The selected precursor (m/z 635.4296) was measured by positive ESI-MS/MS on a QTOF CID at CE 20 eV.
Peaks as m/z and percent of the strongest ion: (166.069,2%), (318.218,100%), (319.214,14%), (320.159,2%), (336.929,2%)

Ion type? [2M+H]+. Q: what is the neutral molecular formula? C18H27N3O2.
